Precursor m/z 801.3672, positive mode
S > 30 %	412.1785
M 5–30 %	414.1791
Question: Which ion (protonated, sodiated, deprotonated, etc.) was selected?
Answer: [2M+Na]+
Question: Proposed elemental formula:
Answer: C19H27N5O2S
Question: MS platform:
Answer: Bruker timsTOF Pro 2
Question: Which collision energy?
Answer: 60 eV
Question: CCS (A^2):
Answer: 281.8
